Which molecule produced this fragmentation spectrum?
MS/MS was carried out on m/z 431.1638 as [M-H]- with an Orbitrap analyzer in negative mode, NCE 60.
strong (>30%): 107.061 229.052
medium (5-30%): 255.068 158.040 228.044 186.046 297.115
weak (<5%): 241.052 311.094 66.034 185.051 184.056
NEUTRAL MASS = 432.1710
PRECURSOR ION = C23H20FN6O2-
FRAGMENTS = 66.034 C4H4N-
FORMULA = C23H21FN6O2
RDBE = 16
GROUPS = amide; benzene ring; pyridine; piperidine; pyrimidine; aryl fluoride
SMILES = C1C(C(=O)Nc2cccc(C)n2)CCCN1c1ncnc2onc(-c3ccc(F)cc3)c12
NAME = 1-[3-(4-fluorophenyl)-[1,2]oxazolo[5,4-d]pyrimidin-4-yl]-N-(6-methylpyridin-2-yl)piperidine-3-carboxamide
